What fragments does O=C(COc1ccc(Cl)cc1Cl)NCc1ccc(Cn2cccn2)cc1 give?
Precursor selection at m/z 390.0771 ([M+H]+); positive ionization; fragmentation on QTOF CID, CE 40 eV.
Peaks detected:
{91.0546, 9}; {104.0625, 5}; {116.0621, 4}; {117.0703, 22}; {118.0656, 16}; {118.0780, 22}; {119.0745, 9}; {120.0574, 49}; {132.0812, 4}; {144.0576, 8}; {160.0763, 12}; {161.0842, 100}
